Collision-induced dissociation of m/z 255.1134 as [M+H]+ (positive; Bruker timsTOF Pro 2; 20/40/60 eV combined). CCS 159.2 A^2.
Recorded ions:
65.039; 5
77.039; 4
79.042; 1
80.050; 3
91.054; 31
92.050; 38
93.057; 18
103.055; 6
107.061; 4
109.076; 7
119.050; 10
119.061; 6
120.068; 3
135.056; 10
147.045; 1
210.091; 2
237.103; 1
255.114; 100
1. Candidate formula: C15H14N2O2
2. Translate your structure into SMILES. O=C(NCc1cccnc1)C1Cc2ccccc2O1
